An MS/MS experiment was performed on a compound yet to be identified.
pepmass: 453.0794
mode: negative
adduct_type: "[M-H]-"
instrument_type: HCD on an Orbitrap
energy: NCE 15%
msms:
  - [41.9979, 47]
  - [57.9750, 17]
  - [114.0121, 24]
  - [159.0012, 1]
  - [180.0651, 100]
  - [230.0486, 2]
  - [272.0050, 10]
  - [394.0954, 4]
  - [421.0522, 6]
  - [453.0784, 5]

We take [M-H]-, so the intact neutral weighs 453.0794 + 1.0073 = 454.0867 Da.
With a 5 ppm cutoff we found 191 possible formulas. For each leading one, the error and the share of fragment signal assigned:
C22H19ClN4O3S +0.1 ppm, 100%
C21H19N4O4PS +0.5 ppm, 100%
C17H16F2N6O5S -0.9 ppm, 100%
C20H18N6O3S2 -3.3 ppm, 100%
Tied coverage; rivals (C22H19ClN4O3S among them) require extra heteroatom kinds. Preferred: C20H18N6O3S2, -3.3 ppm, RDBE 15.
So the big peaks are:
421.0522 C19H13N6O2S2-, loss of methanol (CH4O)
57.9750 CNS-, loss of C19H17N5O3S
41.9979 CNO-, loss of C19H17N5O2S2; cyanate
Pretty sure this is 2,6-dimethoxy-N-{[3-(3-methyl[1,2,4]triazolo[3,4-b][1,3,4]thiadiazol-6-yl)phenyl]carbamothioyl}benzamide, C20H18N6O3S2, SMILES c1(OC)cccc(OC)c1C(=O)NC(=S)Nc1cccc(-c2nn3c(C)nnc3s2)c1.
